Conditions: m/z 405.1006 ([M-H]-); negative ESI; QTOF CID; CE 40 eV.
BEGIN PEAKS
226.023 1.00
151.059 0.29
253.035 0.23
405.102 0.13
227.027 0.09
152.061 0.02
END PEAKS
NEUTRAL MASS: 406.1075
CANDIDATE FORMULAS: C19H17F3N4OS (+0.9 ppm), C15H17F3N4O6 (-5.3 ppm), C11H25Cl2N6O4P (+6.6 ppm); 203 CHNOPSFCl formulas within 10 ppm
FORMULA: C19H17F3N4OS
FRAGMENTS: 253.035 C10H4F3N4O-, 151.059 C9H11S-
SMILES: CC1CCc2sc(C(=O)Nc3ccc(-n4cncn4)cc3C(F)(F)F)cc2C1
